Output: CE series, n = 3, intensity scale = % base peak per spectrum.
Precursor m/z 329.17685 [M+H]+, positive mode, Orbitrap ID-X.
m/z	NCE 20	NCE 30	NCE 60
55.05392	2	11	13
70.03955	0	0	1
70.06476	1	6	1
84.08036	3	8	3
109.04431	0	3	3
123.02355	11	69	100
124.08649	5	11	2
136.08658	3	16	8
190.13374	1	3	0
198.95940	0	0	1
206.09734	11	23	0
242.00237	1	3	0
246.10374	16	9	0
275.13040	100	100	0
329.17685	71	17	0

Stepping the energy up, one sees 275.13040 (C14H16FN4O+) lose its lead to 123.02355 (C7H4FO+).
{"fragments": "275.13040 C14H16FN4O+; 206.09734 C12H13FNO+; 136.08658 C7H10N3+; 124.08649 C6H10N3+; 123.02355 C7H4FO+; 55.05392 C4H7+", "formula": "C18H21FN4O", "smiles": "O=C(c1ccccc1F)N1CCCCC1c1nncn1CC1CC1", "name": "2-[4-(CYCLOPROPYLMETHYL)-4H-1,2,4-TRIAZOL-3-YL]-1-(2-FLUOROBENZOYL)PIPERIDINE"}
